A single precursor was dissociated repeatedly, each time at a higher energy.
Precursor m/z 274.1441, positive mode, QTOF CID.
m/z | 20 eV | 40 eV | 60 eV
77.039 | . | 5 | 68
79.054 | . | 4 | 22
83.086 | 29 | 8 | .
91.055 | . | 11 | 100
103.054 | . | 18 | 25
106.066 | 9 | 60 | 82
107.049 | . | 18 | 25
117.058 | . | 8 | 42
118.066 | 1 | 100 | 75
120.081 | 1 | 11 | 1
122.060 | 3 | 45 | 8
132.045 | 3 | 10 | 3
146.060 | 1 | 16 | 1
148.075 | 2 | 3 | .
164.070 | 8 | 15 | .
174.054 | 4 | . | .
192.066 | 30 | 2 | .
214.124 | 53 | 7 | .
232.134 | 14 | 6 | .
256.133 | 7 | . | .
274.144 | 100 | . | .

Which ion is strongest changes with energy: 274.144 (C16H20NO3+) at the low end, 91.055 (C7H7+) at the high end.
adduct	[M+H]+
fragments	232.134 C14H18NO2+; 214.124 C14H16NO+; 192.066 C10H10NO3+; 164.070 C9H10NO2+; 146.060 C9H8NO+; 132.045 C8H6NO+; 122.060 C7H8NO+; 120.081 C8H10N+
formula	C16H19NO3
smiles	O=C(O)CCc1ccc(NC(=O)CC2C=CCC2)cc1
